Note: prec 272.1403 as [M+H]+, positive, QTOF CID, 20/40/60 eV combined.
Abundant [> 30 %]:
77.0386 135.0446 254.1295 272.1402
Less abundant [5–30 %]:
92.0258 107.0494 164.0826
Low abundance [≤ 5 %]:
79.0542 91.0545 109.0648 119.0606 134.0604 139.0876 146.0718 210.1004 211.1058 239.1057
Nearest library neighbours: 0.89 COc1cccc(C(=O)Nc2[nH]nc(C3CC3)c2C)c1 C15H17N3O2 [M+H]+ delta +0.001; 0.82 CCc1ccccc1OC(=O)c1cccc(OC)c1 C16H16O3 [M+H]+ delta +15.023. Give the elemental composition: C15H17N3O2. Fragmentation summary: 254.1295 C15H16N3O+; 164.0826 C8H10N3O+; 135.0446 C8H7O2+; 107.0494 C7H7O+; 92.0258 C4H2N3+; 79.0542 C6H7+; 77.0386 C6H5+. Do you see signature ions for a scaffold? 135.0446 = methylenedioxybenzyl or methoxybenzoyl, 77.0386 = phenyl. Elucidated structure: COc1ccc(C(=O)Nc2[nH]nc(C3CC3)c2C)cc1.
